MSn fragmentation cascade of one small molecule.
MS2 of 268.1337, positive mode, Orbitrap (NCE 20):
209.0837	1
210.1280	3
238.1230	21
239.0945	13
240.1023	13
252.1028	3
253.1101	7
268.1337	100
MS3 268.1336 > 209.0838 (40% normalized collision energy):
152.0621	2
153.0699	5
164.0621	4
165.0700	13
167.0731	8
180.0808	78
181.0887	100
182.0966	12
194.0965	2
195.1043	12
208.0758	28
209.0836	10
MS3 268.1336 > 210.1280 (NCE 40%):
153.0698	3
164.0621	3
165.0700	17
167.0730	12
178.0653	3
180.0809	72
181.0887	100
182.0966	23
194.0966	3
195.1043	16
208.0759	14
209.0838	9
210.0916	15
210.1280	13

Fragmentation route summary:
C17H18NO2+ -(C3H7O)-> C14H11NO+
C17H18NO2+ -(C2H2O2)-> C15H16N+
adduct	[M+H]+
formula	C17H17NO2
smiles	CN1Cc2cc3c(cc2-c2cccc(CC)c21)OCO3
name	HLY78
